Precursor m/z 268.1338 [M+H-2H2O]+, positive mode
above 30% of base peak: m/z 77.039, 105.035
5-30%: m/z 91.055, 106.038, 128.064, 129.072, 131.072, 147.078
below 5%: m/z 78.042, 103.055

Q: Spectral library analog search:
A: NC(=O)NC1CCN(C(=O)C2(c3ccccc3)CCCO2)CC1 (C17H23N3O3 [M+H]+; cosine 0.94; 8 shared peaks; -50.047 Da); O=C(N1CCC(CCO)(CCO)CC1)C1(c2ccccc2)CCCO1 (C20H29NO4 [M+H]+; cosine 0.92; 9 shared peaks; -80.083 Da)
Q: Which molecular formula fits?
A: C17H21NO4
Q: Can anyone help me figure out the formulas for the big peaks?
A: 105.035 C7H5O+; 91.055 C7H7+; 77.039 C6H5+
Q: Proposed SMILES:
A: CCOC1CC2CCC(C1)N2C(=O)c1ccc(C(=O)O)cc1
Q: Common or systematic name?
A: 4-{3-ethoxy-8-azabicyclo[3.2.1]octane-8-carbonyl}benzoic acid
Q: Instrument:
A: Bruker timsTOF Pro 2
Q: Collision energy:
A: 40 eV
Q: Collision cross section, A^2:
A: 163.5
